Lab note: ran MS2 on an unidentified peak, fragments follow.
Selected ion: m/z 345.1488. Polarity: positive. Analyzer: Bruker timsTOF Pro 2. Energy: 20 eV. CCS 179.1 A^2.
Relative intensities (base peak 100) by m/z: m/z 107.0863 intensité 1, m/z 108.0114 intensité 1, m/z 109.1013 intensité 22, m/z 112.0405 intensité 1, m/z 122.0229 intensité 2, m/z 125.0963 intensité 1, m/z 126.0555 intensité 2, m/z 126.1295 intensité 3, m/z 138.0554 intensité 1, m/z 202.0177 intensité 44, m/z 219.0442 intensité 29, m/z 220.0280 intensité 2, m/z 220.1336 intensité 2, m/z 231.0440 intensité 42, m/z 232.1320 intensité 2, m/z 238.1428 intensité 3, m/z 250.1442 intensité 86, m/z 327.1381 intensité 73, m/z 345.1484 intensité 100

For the [M+H]+ case the neutral comes to 345.1488 - 1.0073 = 344.1415 Da.
Formula: C15H24N2O5S, +2.7 ppm, RDBE 5 (one of 71 candidates at 10 ppm).
MS2 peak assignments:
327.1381 C15H23N2O4S+, loss of water (H2O)
250.1442 C14H20NO3+, loss of CH5NO2S
231.0440 C8H11N2O4S+, loss of C7H14O
202.0177 C7H8NO4S+, loss of C8H17NO
126.1295 C8H16N+, loss of C7H9NO5S
109.1013 C8H13+, loss of C7H12N2O5S
Matched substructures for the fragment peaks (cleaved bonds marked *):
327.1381 *CC1CCCC(CNC(=O)c2ccc(CNS(C)(=O)=O)o2)C1
250.1442 *Cc1ccc(C(=O)NCC2CCCC(CO)C2)o1
231.0440 *CNC(=O)c1ccc(CNS(C)(=O)=O)o1
202.0177 *C(=O)c1ccc(CNS(C)(=O)=O)o1
Taken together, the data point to N-{[(1S,3R)-3-(hydroxymethyl)cyclohexyl]methyl}-5-(methanesulfonamidomethyl)furan-2-carboxamide (C15H24N2O5S; CS(=O)(=O)NCc1ccc(C(=O)NCC2CCCC(CO)C2)o1).
